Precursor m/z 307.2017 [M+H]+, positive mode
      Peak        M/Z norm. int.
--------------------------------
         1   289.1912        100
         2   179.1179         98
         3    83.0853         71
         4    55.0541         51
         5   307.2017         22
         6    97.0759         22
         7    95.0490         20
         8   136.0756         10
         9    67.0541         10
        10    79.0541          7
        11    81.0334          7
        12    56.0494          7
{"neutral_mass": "306.1943", "candidate_formulas": "C17H26N2O3 (+0.3 ppm), C10H26N8OS (-2.0 ppm), C12H27ClN6O (+3.1 ppm), C14H27FN2O4 (-3.5 ppm), C11H27N6O2P (+3.6 ppm); 6 CHNOPSFCl formulas within 5 ppm", "formula": "C17H26N2O3", "rdbe": "6", "smiles": "O=C(C1CCCCC1)N1CCN(CC(O)c2ccco2)CC1", "instrument": "Orbitrap ID-X, MSn scans merged into one pseudo-MS2", "collision_energy": "merged NCE 20/30/40/60"}
